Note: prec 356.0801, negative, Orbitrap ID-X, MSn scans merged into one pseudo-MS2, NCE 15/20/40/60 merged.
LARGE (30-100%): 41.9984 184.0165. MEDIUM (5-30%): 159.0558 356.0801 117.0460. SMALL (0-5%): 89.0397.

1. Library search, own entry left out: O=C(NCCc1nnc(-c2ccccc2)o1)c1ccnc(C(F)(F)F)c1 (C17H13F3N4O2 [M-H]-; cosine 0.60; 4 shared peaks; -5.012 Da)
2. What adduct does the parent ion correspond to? [M-H]-
3. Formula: C18H16ClN3O3
4. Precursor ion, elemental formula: C18H15ClN3O3-
5. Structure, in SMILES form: COc1cc(Cl)cc(C(=O)NCCc2nnc(-c3ccccc3)o2)c1
